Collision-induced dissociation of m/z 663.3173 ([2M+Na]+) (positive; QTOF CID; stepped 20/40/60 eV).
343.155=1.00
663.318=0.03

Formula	C19H20N4O
Precursor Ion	C38H40N8NaO2+
